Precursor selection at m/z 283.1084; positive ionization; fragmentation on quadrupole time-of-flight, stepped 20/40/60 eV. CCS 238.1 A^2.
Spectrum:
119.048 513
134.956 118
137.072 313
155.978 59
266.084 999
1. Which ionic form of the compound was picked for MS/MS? [M+H]+
2. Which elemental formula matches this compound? C16H14N2O3
3. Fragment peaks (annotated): 137.072 C7H9N2O+, 119.048 C8H7O+
4. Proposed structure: NC(=O)c1cccc(NC(=O)C2COc3ccccc32)c1
